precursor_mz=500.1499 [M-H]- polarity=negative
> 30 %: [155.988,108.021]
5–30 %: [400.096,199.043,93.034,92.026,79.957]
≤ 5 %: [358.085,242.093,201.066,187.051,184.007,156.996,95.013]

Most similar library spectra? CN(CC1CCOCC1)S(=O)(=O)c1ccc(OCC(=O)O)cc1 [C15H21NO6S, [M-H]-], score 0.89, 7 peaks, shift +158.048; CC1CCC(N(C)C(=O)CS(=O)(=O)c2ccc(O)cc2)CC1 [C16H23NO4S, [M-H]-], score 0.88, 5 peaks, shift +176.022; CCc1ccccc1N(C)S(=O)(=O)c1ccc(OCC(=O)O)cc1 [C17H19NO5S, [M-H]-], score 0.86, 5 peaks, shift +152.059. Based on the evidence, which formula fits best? C24H27N3O7S. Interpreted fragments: 400.096 C19H18N3O5S-; 199.043 C9H11O3S-; 156.996 C6H5O3S-; 93.034 C6H5O-; 79.957 O3S-. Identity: Asapiprant. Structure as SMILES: CC(C)Oc1ccc(S(=O)(=O)N2CCN(c3ccc(-c4ncco4)c(OCC(=O)O)c3)CC2)cc1. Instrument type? Orbitrap ID-X. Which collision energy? 60% (normalized).
